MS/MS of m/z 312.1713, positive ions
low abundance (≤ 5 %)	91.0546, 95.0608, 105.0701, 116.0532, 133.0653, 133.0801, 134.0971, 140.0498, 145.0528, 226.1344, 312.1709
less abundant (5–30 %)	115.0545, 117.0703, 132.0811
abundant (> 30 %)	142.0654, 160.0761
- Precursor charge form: [M+H]+
- What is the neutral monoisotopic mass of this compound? 311.1634
- Formula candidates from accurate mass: C18H21N3O2 (+2.1 ppm), C15H25ClF3N (+4.1 ppm), C12H23F2N3O4 (-5.3 ppm), C10H26ClN7S (-6.0 ppm); 26 CHNOPSFCl formulas within 10 ppm
- Formula: C18H21N3O2
- Compound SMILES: Cn1cc(C2OCCC2C(=O)N2CCc3ccccc3C2)cn1
- Instrument: Bruker timsTOF Pro 2
- Which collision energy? 40 eV
- Collision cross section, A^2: 179.7
